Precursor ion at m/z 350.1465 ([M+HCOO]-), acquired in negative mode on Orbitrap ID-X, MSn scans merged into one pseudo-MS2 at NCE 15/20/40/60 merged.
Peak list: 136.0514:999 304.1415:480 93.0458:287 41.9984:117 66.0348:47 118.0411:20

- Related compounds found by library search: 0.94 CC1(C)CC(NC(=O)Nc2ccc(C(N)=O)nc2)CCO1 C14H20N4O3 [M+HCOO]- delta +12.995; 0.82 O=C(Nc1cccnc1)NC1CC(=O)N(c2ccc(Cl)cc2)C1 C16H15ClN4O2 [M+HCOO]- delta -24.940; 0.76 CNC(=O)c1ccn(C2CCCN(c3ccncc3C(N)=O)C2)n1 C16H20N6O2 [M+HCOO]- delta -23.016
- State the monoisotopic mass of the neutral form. 305.1488
- Formula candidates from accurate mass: C14H27NO2S2 (-0.1 ppm), C14H19N5O3 (-1.6 ppm), C13H23NO7 (+2.8 ppm); 10 CHNOPSFCl formulas within 5 ppm
- Candidate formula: C14H19N5O3
- Annotated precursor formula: C15H20N5O5-
- Can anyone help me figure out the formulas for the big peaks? 304.1415 C14H18N5O3-; 136.0514 C6H6N3O-; 93.0458 C5H5N2-; 66.0348 C4H4N-; 41.9984 CNO-
- Suggested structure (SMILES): CCC(=O)N1CCC(NC(=O)Nc2ccc(C(N)=O)nc2)C1
